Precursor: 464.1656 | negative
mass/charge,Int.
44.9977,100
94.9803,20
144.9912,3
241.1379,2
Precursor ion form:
[M+HCOO]-
What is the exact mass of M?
419.1679
Identify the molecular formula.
C21H26FN3O3S
Structure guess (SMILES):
COc1ccc(-c2nc(C)c(C(=O)N(C)C3CCC(NC(C)=O)CC3)s2)c(F)c1
Instrument:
Orbitrap ID-X
Collision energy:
NCE 20
